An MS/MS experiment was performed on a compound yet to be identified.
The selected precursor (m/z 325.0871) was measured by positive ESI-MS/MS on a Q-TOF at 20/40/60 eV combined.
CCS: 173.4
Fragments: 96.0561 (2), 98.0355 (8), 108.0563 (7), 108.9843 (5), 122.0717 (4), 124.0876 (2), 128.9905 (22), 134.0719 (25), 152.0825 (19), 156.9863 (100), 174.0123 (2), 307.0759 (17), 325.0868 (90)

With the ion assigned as [M+H]+, the free molecule has mass 325.0871 - 1.0073 = 324.0798.
10 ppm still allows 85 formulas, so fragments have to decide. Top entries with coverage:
C10H15F2N4O4P -0.2 ppm, 100%
C11H15ClF2N4O3 -0.8 ppm, 100%
C15H18ClN2O2P +1.2 ppm, 100%
C14H14ClFN4O2 +2.8 ppm, 100%
In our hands C14H14ClFN4O2 and C10H15F2N4O4P covered the product ions equally; we went with C14H14ClFN4O2 (+2.8 ppm, RDBE 9).
Fragment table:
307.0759 C14H13ClFN4O+, loss of water (H2O)
156.9863 C7H3ClFO+, loss of C7H12N4O
128.9905 C6H3ClF+, loss of C8H12N4O2
122.0717 C6H8N3+, loss of C8H7ClFNO2
108.9843 C6H2Cl+, loss of C8H13FN4O2
Explained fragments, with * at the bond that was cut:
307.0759 *C(CCC(*)c1ncn[nH]1)CNC(=O)c1ccc(Cl)cc1F
156.9863 *C(=O)c1ccc(Cl)cc1F
128.9905 *c1ccc(Cl)cc1F
108.9843 *c1ccc(Cl)cc1*
Assigned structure O=C(NCC1CCC(c2ncn[nH]2)O1)c1ccc(Cl)cc1F; molecular formula C14H14ClFN4O2.
